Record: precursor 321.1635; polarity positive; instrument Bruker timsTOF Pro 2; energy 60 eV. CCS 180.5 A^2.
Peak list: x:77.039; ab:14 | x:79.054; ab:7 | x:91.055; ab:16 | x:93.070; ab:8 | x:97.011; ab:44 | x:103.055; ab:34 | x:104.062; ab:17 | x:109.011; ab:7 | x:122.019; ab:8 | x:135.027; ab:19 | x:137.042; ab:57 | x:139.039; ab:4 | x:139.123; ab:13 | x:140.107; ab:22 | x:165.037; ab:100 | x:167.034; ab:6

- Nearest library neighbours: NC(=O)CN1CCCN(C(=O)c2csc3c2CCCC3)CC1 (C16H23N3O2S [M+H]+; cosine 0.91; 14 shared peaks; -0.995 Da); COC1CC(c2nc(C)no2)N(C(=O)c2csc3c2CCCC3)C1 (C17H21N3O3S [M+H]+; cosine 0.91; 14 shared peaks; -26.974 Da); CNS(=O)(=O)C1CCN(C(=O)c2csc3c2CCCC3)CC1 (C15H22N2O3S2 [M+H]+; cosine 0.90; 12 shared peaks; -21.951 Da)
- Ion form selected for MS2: [M+H]+
- Assigned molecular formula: C17H24N2O2S
- Structure, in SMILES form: O=C(NCCN1CCCCCC1=O)c1csc2c1CCCC2
